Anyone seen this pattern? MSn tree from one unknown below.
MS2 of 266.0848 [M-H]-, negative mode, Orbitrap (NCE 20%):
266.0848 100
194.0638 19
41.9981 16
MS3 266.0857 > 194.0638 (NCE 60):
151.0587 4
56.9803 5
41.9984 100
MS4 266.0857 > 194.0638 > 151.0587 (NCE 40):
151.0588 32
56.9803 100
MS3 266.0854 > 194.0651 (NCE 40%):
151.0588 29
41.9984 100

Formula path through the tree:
C13H16NO3S- -(C3H4O2)-> C10H12NOS- -(CHNO)-> C9H11S-
Formula: C13H17NO3S
Smiles: O=C(O)CCNC(=O)c1cc2c(s1)CCCCC2
